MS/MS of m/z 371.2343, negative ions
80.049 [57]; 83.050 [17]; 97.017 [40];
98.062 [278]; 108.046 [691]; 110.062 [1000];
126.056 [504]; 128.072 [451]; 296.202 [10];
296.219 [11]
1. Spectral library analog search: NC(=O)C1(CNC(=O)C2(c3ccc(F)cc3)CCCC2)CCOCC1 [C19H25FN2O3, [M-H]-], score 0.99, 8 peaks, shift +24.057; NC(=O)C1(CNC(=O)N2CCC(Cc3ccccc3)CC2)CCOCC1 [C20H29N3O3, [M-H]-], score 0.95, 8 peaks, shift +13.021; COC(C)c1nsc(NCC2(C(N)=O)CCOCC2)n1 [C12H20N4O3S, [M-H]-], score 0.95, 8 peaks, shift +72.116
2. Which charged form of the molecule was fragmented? [M-H]-
3. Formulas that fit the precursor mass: C14H34ClFN6O2 (0.0 ppm), C22H32N2O3 (+0.8 ppm), C12H33FN8O2S (-4.2 ppm), C20H31F3N2O (+7.3 ppm); 30 CHNOPSFCl formulas within 10 ppm
4. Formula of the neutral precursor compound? C22H32N2O3
5. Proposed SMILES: CC1(C)CCC(C)(C)c2cc(C(=O)NCC3(C(N)=O)CCOCC3)ccc21
6. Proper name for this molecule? 4-{[(5,5,8,8-tetramethyl-5,6,7,8-tetrahydronaphthalen-2-yl)formamido]methyl}oxane-4-carboxamide
7. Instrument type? Bruker timsTOF Pro 2
8. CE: 60 eV
9. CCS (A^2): 202.5
